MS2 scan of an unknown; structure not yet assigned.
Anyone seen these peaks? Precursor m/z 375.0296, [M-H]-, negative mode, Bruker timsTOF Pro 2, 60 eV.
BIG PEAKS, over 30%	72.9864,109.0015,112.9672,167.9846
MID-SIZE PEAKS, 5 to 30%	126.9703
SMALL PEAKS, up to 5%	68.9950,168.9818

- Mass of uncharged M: 376.0372
- Calculated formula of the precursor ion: C14H11ClF3N4OS-
- Note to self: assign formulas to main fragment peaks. 167.9846 C3HF3N3S-; 68.9950 CF3-
- What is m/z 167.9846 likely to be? C3HF3N3S-
- Neutral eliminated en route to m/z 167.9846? C11H10ClNO
- What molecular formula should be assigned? C14H12ClF3N4OS
- DBE: 9
- Which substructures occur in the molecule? urea, benzene ring, trifluoromethyl, aryl chloride
- 2D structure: O=C(Nc1nnc(C(F)(F)F)s1)NC(c1ccc(Cl)cc1)C1CC1
